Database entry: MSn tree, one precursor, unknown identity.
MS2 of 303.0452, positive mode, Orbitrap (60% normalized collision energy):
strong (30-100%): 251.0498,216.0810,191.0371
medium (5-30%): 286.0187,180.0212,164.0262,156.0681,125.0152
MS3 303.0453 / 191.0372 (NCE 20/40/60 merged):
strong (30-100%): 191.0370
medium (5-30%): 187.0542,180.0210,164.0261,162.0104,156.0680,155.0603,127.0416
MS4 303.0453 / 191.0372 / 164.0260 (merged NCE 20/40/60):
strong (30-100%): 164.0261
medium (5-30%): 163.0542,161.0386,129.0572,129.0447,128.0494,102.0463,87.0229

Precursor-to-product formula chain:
C16H13Cl2N2+, minus C6H5Cl gives C10H8ClN2+, minus CHN gives C9H7ClN+
Fragmented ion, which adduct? [M+H]+. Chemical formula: C16H12Cl2N2. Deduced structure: c1(Cc2cc3ccc(Cl)cc3nc2N)ccc(Cl)cc1.
